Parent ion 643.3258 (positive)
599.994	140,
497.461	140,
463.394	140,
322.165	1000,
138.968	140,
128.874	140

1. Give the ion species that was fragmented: [2M+H]+
2. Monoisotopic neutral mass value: 321.1590
3. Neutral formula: C18H19N5O
4. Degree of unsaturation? 12
5. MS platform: Bruker timsTOF Pro 2
6. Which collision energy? 20 eV
7. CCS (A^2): 281.6
